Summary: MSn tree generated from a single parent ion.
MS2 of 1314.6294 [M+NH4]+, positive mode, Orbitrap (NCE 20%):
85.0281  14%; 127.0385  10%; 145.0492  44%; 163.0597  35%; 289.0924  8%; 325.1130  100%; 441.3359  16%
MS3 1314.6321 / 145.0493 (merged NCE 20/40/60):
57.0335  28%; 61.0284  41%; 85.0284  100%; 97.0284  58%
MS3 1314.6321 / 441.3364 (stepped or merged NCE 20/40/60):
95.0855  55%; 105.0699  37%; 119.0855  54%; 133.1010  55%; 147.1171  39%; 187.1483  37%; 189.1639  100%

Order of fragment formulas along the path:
C60H100NO30+, minus C54H91NO26 gives C6H9O4+
Neutral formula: C60H96O30
NP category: Terpenoids / Triterpenoids / Oleanane triterpenoids
Give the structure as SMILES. CC1(C)CCC2(C(=O)OC3OC(COC4OC(CO)C(O)C(O)C4OC4OC(CO)C(O)C(O)C4O)C(O)C(OC4OC(CO)C(O)C(O)C4O)C3O)CCC3(C)C(=CCC4C5(C)CCC(O)C(C)(C(=O)OC6OC(CO)C(O)C(O)C6O)C5CCC43C)C2C1
